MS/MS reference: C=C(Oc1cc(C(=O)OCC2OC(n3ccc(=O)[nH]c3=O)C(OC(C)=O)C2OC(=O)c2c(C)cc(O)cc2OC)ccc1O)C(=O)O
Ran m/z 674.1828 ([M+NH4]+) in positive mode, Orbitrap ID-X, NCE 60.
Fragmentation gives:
{"peakList": [[97.028, 15], [107.049, 2, "C7H7O+"], [122.036, 6, "C7H6O2+"], [133.028, 2, "C8H5O2+"], [137.023, 5, "C7H5O3+"], [150.031, 3, "C8H6O3+"], [161.023, 3, "C9H5O3+"], [165.055, 100, "C9H9O3+"], [189.019, 9, "C10H5O4+"], [207.030, 4, "C10H7O5+"]]}
